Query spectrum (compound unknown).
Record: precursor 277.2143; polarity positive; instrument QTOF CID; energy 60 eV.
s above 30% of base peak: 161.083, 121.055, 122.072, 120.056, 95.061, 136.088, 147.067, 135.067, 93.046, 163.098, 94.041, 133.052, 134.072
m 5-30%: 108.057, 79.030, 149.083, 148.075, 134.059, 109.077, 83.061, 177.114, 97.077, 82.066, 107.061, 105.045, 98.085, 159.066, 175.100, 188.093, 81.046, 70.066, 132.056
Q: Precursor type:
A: [M+H]+
Q: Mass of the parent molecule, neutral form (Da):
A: 276.2062
Q: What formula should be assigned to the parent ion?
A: C14H25N6+
Q: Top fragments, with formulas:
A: 161.083 C8H9N4+, 122.072 C6H8N3+, 120.056 C6H6N3+
Q: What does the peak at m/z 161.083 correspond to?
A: C8H9N4+
Q: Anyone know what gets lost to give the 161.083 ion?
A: C6H16N2
Q: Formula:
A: C14H24N6
Q: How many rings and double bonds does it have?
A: 6
Q: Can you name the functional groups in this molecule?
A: tertiary amine; piperazine
Q: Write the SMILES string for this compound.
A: CN1CCN(c2nccnc2N2CCN(C)CC2)CC1
